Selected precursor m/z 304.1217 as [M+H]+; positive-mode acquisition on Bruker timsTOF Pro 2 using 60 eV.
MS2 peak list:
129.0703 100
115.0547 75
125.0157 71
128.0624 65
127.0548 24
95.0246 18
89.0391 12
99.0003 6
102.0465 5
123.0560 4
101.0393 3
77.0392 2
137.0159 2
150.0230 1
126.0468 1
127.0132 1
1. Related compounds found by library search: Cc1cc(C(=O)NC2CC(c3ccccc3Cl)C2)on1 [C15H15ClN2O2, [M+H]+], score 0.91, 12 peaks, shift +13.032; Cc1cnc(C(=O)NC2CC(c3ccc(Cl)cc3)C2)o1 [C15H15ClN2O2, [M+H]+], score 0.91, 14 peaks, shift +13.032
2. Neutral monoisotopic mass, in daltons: 303.1138
3. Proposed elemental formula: C16H18ClN3O
4. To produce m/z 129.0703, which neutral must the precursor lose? C6H10ClN3O
5. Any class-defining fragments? 125.0157 = chlorobenzyl
6. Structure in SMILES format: CCn1cc(C(=O)NC2CC(c3ccccc3Cl)C2)cn1
